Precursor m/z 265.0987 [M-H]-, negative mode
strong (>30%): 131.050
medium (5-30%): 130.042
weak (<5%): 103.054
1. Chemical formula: C16H14N2O2
2. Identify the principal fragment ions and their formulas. 131.050 C9H7O-; 130.042 C9H6O-
3. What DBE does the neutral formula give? 11
4. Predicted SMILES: O=C(NCCc1cc2ccccc2o1)c1ccncc1
5. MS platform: Bruker timsTOF Pro 2
6. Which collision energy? 40 eV
7. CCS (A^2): 167.3
